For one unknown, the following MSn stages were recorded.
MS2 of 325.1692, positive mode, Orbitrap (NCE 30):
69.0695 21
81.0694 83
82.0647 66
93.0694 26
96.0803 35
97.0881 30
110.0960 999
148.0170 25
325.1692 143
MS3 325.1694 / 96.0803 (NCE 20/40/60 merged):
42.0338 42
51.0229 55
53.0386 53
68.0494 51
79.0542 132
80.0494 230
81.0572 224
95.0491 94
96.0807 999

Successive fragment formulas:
C15H25N4O2S+, minus C9H15N3O2S gives C6H10N+
Precursor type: [M+H]+. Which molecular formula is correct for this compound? C15H24N4O2S. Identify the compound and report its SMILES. N1CCC(NS(=O)(=O)c2ccnn2CC2CCC2)C12CCC2.
